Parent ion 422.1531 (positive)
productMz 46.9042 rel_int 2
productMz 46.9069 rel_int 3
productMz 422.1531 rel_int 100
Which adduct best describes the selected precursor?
[M+H]+
Calculate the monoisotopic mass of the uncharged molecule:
421.1460
Candidate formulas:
C23H23N3O3S (-0.4 ppm), C14H25FN7O3PS (-0.7 ppm), C12H20FN9O7 (-2.7 ppm); 87 CHNOPSFCl formulas within 5 ppm
Anyone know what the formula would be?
C23H23N3O3S
MS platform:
Orbitrap ID-X
CE:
NCE 20
